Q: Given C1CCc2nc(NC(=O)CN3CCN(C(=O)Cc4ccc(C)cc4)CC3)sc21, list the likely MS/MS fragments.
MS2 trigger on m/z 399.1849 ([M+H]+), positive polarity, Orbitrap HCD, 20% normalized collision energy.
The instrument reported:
99.0914	23
141.0479	4
181.0428	4
231.1491	98
267.1272	41
273.1065	2
399.1845	100
